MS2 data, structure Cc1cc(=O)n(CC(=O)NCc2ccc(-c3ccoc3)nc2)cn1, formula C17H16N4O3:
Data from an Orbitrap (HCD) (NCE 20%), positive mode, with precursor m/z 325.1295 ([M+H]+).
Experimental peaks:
DOMINANT (over 30%) at m/z 325.129,151.050,158.060.
INTERMEDIATE (5 to 30%) at m/z 175.087.
